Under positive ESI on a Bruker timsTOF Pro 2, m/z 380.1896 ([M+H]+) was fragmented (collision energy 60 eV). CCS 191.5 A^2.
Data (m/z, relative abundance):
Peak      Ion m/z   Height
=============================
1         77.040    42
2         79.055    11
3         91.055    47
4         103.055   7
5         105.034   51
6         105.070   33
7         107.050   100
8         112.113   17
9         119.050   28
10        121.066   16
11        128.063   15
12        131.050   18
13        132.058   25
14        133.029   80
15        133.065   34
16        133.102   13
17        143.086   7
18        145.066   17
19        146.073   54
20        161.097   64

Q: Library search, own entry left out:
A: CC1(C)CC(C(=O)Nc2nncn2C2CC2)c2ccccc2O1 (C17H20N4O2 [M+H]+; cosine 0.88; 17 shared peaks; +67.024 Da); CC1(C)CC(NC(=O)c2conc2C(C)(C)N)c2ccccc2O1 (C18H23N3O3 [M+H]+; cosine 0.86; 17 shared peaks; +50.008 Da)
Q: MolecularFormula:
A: C20H29NO4S
Q: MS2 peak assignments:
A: 161.097 C11H13O+; 146.073 C10H10O+; 133.029 C8H5O2+; 107.050 C7H7O+; 105.034 C7H5O+
Q: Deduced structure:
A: CCCCN(C(=O)C1CC(C)(C)Oc2ccccc21)C1CCS(=O)(=O)C1
